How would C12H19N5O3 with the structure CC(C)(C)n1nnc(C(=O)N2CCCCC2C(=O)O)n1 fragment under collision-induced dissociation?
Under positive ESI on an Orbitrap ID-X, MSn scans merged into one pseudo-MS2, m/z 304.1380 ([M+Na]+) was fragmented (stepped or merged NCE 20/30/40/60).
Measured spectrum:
65.0385 254
70.0649 359
92.0494 307
93.0527 198
110.0599 334
111.0633 191
165.0658 381
166.0691 568
167.0706 762
304.1365 999
